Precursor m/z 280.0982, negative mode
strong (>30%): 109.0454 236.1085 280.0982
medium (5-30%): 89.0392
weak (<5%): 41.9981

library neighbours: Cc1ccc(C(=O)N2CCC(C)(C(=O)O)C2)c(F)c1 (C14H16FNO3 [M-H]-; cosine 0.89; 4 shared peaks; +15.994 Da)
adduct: [M-H]-
candidate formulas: C9H17ClFN5O2 (0.0 ppm), C9H16F5NO3 (+1.6 ppm), C14H16FNO4 (-3.1 ppm), C5H15F4N7S (+3.2 ppm), C9H19N3O5S (+3.3 ppm); 15 CHNOPSFCl formulas within 5 ppm
formula: C14H16FNO4
precursor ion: C14H15FNO4-
fragments: 236.1085 C13H15FNO2-, 109.0454 C7H6F-, 89.0392 C7H5-
smiles: Cc1cc(F)ccc1C(=O)NC1(C(=O)O)CCOCC1
instrument: Orbitrap ID-X
collision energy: merged NCE 20/30/60
